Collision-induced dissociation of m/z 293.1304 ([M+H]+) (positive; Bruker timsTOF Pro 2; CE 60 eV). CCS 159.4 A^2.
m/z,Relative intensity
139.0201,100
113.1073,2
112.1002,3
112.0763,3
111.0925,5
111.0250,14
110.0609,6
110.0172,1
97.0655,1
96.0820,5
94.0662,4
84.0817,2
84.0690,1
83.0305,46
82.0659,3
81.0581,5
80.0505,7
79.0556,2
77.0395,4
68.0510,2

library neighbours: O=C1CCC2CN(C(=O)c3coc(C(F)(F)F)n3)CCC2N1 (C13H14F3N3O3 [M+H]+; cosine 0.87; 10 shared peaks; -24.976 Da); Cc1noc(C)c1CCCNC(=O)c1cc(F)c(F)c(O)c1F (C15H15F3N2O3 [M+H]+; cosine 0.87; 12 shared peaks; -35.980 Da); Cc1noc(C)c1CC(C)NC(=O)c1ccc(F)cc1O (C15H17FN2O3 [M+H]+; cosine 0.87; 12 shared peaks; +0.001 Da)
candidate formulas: C15H17FN2O3 (+2.7 ppm), C13H19F3N2S (+3.5 ppm), C11H16N8S (+4.3 ppm); 31 CHNOPSFCl formulas within 10 ppm
formula: C15H17FN2O3
fragments: 139.0201 C7H4FO2+, 111.0925 C6H11N2+, 111.0250 C6H4FO+, 96.0820 C6H10N+, 83.0305 C5H4F+
groups: amide; phenol; benzene ring; aryl fluoride
smiles: Cc1noc(C)c1CCCNC(=O)c1c(O)cccc1F
